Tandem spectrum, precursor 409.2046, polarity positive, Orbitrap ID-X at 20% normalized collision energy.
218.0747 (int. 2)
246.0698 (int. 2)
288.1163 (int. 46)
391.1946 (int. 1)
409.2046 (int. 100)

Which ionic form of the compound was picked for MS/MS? [M+H]+. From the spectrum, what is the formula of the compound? C23H28N4OS. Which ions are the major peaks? 288.1163 C15H18N3OS+. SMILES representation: CCCn1c(CCc2ccccc2)nnc1SCC(=O)Nc1c(C)cccc1C.
